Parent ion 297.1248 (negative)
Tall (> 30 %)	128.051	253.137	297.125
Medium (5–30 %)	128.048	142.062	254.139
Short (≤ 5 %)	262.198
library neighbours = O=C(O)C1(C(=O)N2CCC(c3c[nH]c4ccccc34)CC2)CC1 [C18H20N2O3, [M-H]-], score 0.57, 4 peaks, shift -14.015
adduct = [M-H]-
formula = C17H18N2O3
precursor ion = C17H17N2O3-
groups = carboxylic acid, amide, benzene ring, pyridine, piperidine
name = 6-methyl-1-(quinoline-8-carbonyl)piperidine-3-carboxylic acid
smiles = C1C(C(=O)O)CCC(C)N1C(=O)c1cccc2cccnc12
instrument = Bruker timsTOF Pro 2
collision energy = 20 eV
ccs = 182.4
